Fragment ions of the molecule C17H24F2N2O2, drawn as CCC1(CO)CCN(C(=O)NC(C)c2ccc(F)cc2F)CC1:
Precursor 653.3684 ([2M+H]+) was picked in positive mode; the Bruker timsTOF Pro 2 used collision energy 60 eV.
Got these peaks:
HIGH (30-100%):
144.1386
MID (5-30%):
170.1184,126.1283,327.1877
LOW (0-5%):
187.1455
